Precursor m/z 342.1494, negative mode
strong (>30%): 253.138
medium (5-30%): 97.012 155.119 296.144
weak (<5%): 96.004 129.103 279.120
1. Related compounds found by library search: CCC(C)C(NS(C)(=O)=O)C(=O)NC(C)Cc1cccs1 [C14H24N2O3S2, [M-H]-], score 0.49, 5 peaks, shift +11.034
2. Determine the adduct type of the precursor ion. [M+HCOO]-
3. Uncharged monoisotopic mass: 297.1511
4. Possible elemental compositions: C14H23N3O2S (+0.3 ppm), C12H28NO3PS (-5.2 ppm), C11H22ClF2N5 (-6.7 ppm); 22 CHNOPSFCl formulas within 10 ppm
5. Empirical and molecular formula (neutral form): C14H23N3O2S
6. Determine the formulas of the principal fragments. 296.144 C14H22N3O2S-; 253.138 C13H21N2OS-; 97.012 C5H5S-
7. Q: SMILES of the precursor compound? CCC(C)C(NC(N)=O)C(=O)NC(C)Cc1cccs1
8. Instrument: Bruker timsTOF Pro 2
9. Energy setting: 20/40/60 eV combined
10. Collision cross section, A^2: 179.4
